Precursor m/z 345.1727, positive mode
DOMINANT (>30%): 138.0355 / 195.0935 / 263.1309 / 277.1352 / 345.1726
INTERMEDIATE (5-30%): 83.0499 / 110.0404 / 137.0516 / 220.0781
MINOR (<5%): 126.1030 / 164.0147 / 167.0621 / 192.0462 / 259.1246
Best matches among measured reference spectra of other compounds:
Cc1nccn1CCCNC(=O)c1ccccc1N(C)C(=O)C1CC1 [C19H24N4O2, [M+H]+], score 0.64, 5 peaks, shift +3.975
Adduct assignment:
[M+H]+
Which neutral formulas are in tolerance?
C18H21FN4O2 (+1.7 ppm), C15H25ClF4N2 (+3.4 ppm), C18H24N4OS (-4.8 ppm), C17H25FO6 (+5.5 ppm), C13H28O10 (-8.2 ppm); 54 CHNOPSFCl formulas within 10 ppm
Molecular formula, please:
C18H21FN4O2
Elucidated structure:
CC1CC1C(=O)Nc1ccc(F)cc1C(=O)NCCCn1ccnc1
MS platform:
Bruker timsTOF Pro 2
Energy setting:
20/40/60 eV combined
Collision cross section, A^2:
174.9
